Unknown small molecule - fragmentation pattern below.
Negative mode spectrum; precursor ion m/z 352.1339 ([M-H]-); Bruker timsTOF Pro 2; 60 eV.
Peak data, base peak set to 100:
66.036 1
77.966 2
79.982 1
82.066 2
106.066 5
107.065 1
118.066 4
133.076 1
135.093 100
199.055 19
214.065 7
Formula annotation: C16H23N3O4S. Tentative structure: Cn1nc2c(c1S(=O)(=O)N1CC(C(=O)O)C(C3CC3)C1)CCCC2.
